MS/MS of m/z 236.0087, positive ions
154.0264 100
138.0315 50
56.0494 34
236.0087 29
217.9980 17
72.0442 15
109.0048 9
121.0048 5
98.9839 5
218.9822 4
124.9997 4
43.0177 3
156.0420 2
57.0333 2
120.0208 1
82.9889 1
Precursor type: [M+H]+. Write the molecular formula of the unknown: C3H11NO7P2. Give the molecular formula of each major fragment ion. 217.9980 C3H10NO6P2+; 154.0264 C3H9NO4P+; 138.0315 C3H9NO3P+; 72.0442 C3H6NO+; 56.0494 C3H6N+. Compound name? Pamidronic acid. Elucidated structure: NCCC(O)(P(=O)(O)O)P(=O)(O)O. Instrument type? Orbitrap ID-X. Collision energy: NCE 15/20/60 merged.
